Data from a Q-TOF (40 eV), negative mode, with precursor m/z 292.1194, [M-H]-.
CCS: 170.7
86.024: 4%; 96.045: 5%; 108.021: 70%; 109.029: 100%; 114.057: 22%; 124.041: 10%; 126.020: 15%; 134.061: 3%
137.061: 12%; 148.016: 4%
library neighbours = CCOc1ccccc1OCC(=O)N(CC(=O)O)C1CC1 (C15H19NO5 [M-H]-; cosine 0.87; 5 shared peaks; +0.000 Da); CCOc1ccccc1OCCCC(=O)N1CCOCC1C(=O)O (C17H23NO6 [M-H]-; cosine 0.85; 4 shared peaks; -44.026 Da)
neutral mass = 293.1263
formula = C15H19NO5
fragments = 137.061 C8H9O2-, 126.020 C5H4NO3-, 114.057 C5H8NO2-, 109.029 C6H5O2-, 108.021 C6H4O2-
groups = carboxylic acid; amide; benzene ring
smiles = c1cccc(OCC(=O)NC2(C(=O)O)CCC2)c1OCC
